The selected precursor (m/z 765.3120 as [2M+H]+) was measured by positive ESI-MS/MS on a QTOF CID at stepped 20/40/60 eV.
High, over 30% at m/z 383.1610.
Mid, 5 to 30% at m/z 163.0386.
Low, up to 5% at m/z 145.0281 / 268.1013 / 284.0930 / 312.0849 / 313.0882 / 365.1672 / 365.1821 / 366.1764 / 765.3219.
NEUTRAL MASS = 382.1529
PRECURSOR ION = C42H45N4O10+
FRAGMENTS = 383.1610 C21H23N2O5+, 312.0849 C17H14NO5+, 163.0386 C9H7O3+
FORMULA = C21H22N2O5
RDBE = 12
GROUPS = carboxylic acid; amide; methoxy; benzene ring; pyrrolidine
SMILES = COc1ccc(C(=O)N2CCCC2)cc1NC(=O)c1cccc(CC(=O)O)c1
NAME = 2-(3-{[2-methoxy-5-(pyrrolidine-1-carbonyl)phenyl]carbamoyl}phenyl)acetic acid
